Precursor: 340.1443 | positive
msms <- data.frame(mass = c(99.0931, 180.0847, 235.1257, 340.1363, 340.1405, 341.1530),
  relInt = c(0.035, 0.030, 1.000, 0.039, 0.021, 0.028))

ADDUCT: [M+Na]+
FORMULA: C17H20FN3O2
SMILES: Cc1cc(CN2CCN(C(=O)Cc3ccc(F)cc3)CC2)no1
NAME: 2-(4-fluorophenyl)-1-{4-[(5-methyl-1,2-oxazol-3-yl)methyl]piperazin-1-yl}ethan-1-one
INSTRUMENT: Bruker timsTOF Pro 2
COLLISION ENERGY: 20 eV
CCS: 169.7
